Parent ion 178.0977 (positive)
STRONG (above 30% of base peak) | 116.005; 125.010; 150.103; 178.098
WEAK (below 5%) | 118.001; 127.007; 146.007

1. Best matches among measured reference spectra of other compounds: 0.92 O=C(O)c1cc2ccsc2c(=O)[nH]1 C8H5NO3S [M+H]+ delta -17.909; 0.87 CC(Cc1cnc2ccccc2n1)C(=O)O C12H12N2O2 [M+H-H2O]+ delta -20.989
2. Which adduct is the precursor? [M+H-H2O]+
3. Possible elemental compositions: C9H13N3O2 (+1.1 ppm), C6H14FN3O3 (-4.8 ppm)
4. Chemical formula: C9H13N3O2
5. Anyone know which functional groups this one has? carboxylic acid
6. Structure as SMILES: O=C(O)C1CCC(c2ncn[nH]2)CC1
7. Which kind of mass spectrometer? Orbitrap ID-X
8. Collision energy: 20% (normalized)
